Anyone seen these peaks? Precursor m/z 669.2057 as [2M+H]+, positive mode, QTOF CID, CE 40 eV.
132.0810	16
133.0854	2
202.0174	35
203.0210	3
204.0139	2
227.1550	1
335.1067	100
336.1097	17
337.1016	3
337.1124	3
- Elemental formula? C16H18N2O4S
- Report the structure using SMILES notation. CCn1cc(S(=O)(=O)N2CCc3ccccc3C2)cc1C(=O)O
- What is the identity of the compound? 1-ethyl-4-(1,2,3,4-tetrahydroisoquinoline-2-sulfonyl)-1H-pyrrole-2-carboxylic acid
